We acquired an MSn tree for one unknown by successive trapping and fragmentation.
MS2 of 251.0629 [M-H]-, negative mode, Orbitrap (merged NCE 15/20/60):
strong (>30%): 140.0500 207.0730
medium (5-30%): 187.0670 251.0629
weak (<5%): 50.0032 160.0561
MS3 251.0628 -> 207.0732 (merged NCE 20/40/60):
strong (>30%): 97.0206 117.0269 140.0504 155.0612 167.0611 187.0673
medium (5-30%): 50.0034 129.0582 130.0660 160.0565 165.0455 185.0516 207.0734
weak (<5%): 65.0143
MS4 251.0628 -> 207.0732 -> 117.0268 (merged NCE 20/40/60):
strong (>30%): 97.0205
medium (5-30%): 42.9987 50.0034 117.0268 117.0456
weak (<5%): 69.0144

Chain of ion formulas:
C12H9F2N2O2- -(CO2)-> C11H9F2N2- -(C7H6)-> C4H3F2N2-
{"formula": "C12H10F2N2O2", "smiles": "Cc1ccccc1-n1ncc(C(=O)O)c1C(F)F"}
